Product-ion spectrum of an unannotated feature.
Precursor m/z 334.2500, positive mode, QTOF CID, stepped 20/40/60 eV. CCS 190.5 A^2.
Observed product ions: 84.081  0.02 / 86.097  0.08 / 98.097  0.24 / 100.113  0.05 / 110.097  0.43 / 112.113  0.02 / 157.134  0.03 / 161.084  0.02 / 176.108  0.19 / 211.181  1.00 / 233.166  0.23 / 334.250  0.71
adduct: [M+H]+
formula: C19H31N3O2
name: 2-{4-[(3-methoxyphenyl)amino]piperidin-1-yl}-N-(2-methylpropyl)propanamide
smiles: C1CC(Nc2cccc(OC)c2)CCN1C(C)C(=O)NCC(C)C
